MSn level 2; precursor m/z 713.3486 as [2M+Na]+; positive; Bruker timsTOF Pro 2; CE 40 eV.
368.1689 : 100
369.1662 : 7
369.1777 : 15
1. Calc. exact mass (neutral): 345.1801
2. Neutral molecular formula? C17H23N5O3
